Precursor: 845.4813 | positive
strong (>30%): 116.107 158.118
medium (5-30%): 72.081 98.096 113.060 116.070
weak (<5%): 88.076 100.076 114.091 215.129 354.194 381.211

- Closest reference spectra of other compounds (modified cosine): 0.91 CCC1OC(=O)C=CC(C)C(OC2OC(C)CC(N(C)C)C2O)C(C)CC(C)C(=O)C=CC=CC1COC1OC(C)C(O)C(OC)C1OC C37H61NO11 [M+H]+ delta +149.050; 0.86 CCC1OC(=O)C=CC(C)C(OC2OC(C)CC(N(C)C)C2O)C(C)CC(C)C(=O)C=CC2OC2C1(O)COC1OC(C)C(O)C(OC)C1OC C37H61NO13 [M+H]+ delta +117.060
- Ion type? [M+H]+
- Mass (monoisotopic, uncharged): 844.4746
- Molecular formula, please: C43H65FN6O10
- SMILES: CCC1OC(=O)C(C)(F)C(=O)C(C)C(OC2OC(C)CC(N(C)C)C2O)C(C)(OC)CC(C)C(=O)C(C)C2N(CCCCn3cc(-c4cccc(N)c4)nn3)C(=O)OC12C
- Identify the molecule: Solithromycin
- Instrument: Orbitrap ID-X
- Energy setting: NCE 30
